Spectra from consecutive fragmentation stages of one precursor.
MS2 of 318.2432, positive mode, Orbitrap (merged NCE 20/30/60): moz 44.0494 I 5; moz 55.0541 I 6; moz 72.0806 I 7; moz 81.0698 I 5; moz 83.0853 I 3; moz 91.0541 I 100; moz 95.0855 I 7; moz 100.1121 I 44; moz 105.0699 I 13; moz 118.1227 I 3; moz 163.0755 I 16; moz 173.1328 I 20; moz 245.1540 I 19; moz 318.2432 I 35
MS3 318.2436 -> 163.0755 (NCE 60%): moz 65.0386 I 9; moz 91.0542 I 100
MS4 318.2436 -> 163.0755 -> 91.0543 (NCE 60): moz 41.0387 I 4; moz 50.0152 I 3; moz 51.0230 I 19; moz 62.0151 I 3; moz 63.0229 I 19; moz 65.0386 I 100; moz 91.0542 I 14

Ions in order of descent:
C20H32NO2+ -(C10H21N)-> C10H11O2+ -(C3H4O2)-> C7H7+
- In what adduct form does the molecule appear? [M+H]+
- Deduce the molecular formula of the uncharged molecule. C20H31NO2
- Title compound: drofenine
- Translate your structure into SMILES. CCN(CC)CCOC(=O)C(c1ccccc1)C1CCCCC1
